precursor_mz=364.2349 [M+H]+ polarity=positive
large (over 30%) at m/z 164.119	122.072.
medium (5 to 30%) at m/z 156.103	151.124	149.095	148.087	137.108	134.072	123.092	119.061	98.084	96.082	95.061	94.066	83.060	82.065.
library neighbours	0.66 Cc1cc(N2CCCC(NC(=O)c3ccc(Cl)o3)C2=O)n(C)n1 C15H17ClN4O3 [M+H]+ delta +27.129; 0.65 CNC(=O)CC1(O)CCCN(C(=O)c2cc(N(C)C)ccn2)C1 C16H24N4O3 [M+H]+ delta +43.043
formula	C18H29N5O3
fragments	164.119 C9H14N3+, 151.124 C9H15N2+, 137.108 C8H13N2+, 122.072 C6H8N3+, 96.082 C6H10N+
groups	amide, lactam, tertiary amine, piperazine, pyrazole
smiles	CCOCC(=O)N1CCN(C2CCCN(c3cc(C)nn3C)C2=O)CC1
name	1-(1,3-dimethyl-1H-pyrazol-5-yl)-3-[4-(2-ethoxyacetyl)piperazin-1-yl]piperidin-2-one
instrument	Bruker timsTOF Pro 2
collision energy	60 eV
ccs	195.8
